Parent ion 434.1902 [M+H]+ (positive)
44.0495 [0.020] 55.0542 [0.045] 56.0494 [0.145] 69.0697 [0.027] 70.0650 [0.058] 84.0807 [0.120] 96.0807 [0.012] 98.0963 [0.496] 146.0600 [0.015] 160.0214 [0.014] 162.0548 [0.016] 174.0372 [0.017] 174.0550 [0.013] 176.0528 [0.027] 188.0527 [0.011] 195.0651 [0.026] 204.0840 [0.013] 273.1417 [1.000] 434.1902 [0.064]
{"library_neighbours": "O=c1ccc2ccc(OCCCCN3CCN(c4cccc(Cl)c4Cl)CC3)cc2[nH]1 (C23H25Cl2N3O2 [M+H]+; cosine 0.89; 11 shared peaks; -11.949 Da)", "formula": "C25H27N3O2S", "class": "Diazinanes / Piperazines", "smiles": "O=c1ccc2ccc(OCCCCN3CCN(c4cccc5sccc45)CC3)cc2[nH]1", "name": "Brexpiprazole", "instrument": "Orbitrap ID-X, MSn scans merged into one pseudo-MS2", "collision_energy": "merged NCE 20/30/40/60"}
